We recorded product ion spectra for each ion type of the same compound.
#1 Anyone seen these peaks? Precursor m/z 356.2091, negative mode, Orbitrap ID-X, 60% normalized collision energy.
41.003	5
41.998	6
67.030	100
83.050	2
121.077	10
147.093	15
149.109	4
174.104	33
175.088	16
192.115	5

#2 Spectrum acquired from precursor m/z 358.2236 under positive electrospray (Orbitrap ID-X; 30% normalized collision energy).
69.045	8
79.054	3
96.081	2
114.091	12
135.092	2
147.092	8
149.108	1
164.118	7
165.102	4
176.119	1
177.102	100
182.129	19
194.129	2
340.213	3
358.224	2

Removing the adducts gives 357.2164 from 356.2091 as [M-H]-, 357.2163 from 358.2236 as [M+H]+.
Empirical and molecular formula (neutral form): C19H27N5O2. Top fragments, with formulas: from the [M-H]- precursor, 175.088 C10H11N2O-; 174.104 C10H12N3-; 147.093 C9H11N2-; 121.077 C7H9N2-; 67.030 C3H3N2-. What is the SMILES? O=C(CCc1n[nH]c2c1CCCC2)NC1CC(Cn2cccn2)CC1O.
